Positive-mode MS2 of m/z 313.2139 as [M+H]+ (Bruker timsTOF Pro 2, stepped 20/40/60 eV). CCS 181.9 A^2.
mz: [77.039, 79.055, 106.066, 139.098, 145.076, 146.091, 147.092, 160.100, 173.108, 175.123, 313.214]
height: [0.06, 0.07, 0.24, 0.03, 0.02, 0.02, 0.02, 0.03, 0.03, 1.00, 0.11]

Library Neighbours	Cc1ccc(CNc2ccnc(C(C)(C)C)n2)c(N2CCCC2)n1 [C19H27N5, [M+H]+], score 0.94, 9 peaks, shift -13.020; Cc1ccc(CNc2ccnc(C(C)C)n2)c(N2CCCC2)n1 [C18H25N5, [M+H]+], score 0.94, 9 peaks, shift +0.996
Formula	C17H24N6
Groups	pyridine, pyrrolidine, pyrimidine
Smiles	Cc1ccc(CNc2ccnc(N(C)C)n2)c(N2CCCC2)n1
